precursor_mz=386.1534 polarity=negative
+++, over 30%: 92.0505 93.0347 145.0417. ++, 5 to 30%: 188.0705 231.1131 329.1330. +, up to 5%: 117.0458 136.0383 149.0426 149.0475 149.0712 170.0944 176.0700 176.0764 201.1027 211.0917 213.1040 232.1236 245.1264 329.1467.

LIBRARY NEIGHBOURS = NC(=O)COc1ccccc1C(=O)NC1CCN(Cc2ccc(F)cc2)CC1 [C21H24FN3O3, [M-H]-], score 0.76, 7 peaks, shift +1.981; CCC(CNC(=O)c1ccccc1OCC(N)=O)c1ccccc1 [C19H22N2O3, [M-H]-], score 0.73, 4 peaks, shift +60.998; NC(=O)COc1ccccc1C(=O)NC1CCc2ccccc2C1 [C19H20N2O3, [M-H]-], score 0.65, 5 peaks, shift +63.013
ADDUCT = [M-H]-
FORMULA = C20H25N3O3S
FRAGMENTS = 329.1330 C18H21N2O2S-, 231.1131 C13H15N2O2-, 188.0705 C11H10NO2-, 149.0475 C8H7NO2-, 145.0417 C8H5N2O-, 136.0383 C7H6NO2-, 93.0347 C6H5O-, 92.0505 C6H6N-
SMILES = NC(=O)COc1ccccc1C(=O)NCC1CCN(Cc2cccs2)CC1
INSTRUMENT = Bruker timsTOF Pro 2
COLLISION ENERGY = 60 eV
CCS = 212.7
